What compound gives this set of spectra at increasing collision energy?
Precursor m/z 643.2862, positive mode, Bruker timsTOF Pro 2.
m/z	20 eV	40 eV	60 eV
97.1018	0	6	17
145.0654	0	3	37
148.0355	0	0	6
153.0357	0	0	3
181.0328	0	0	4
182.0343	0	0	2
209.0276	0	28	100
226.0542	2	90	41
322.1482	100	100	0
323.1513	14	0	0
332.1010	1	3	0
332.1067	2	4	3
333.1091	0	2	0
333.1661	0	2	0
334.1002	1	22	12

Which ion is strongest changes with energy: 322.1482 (C17H24NO3S+) at the low end, 209.0276 (C10H9O3S+) at the high end.
Q: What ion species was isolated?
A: [2M+H]+
Q: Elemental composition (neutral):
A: C17H23NO3S
Q: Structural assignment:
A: CCC1(CNC(=O)C2Cc3cc(C)ccc3S2(=O)=O)CCC1
